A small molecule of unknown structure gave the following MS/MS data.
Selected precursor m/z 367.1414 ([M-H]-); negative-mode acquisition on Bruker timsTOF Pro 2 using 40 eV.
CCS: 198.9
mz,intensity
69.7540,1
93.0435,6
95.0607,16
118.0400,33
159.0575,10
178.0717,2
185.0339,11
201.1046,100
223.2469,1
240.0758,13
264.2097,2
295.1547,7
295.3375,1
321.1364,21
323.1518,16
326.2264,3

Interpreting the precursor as [M-H]- gives M = 367.1414 + 1.0073, i.e. 368.1487 Da.
10 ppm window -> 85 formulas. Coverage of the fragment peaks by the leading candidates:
C19H20N4O4 +0.6 ppm, 96%
C16H21FN4O5 -2.5 ppm, 96%
C13H21N8O3P +3.4 ppm, 96%
Coverage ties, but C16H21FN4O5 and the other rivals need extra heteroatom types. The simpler C19H20N4O4 is right (+0.6 ppm; RDBE 12).
Consistent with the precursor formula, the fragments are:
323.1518 C18H19N4O2-, loss of carbon dioxide (CO2)
321.1364 C18H17N4O2-, loss of formic acid (or H2O + CO) (CH2O2)
295.1547 C17H19N4O-, loss of C2O3
201.1046 C12H13N2O-, loss of C7H6N2O3
159.0575 C9H7N2O-, loss of C10H12N2O3
118.0400 C6H4N3-, loss of C13H15NO4
95.0607 C5H7N2-, loss of C14H12N2O4
Which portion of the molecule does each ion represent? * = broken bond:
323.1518 *C1CCCCN1C(=O)c1cccc(NC(=O)c2ccnc(C)n2)c1
321.1364 *C1CCCCN1C(=O)c1cccc(NC(=O)c2ccnc(C)n2)c1
201.1046 *Nc1cccc(C(=O)N2CCCCC2*)c1
95.0607 *c1ccnc(C)n1
Answer: C19H20N4O4, c1ccc(NC(=O)c2ccnc(C)n2)cc1C(=O)N1CCCCC1C(=O)O
